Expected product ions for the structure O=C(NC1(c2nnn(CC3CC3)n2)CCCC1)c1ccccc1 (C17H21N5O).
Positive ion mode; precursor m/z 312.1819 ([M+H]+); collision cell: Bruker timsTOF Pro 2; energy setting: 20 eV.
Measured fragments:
>30%	191.130
5-30%	312.181, 137.082, 122.060, 107.086, 105.034, 81.070, 79.054
<5%	148.112, 93.070, 91.054, 77.038
